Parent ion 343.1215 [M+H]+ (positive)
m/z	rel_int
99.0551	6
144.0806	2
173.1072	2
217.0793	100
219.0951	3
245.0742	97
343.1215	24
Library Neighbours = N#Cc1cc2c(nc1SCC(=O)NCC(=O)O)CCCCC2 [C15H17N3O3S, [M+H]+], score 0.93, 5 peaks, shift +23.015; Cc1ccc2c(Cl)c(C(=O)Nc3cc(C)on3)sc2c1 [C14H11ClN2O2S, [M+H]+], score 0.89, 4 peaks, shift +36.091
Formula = C17H18N4O2S
Fragments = 245.0742 C13H13N2OS+, 217.0793 C12H13N2S+, 99.0551 C4H7N2O+
Smiles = S(CC(=O)Nc1cc(C)on1)c1nc2c(cc1C#N)CCCCC2
Instrument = Orbitrap ID-X
Collision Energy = stepped or merged NCE 20/30/60
